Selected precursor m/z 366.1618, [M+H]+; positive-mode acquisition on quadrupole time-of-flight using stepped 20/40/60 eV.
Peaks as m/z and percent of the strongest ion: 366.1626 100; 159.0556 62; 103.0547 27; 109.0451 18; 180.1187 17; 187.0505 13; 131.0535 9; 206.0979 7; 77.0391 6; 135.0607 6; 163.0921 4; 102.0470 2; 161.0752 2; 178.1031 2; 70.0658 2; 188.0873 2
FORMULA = C21H20FN3O2
PRECURSOR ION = C21H21FN3O2+
FRAGMENTS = 187.0505 C10H7N2O2+, 180.1187 C11H15FN+, 159.0556 C9H7N2O+, 109.0451 C7H6F+, 103.0547 C8H7+
SMILES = O=C(Cc1n[nH]c(=O)c2ccccc12)N1CCCC1Cc1cccc(F)c1
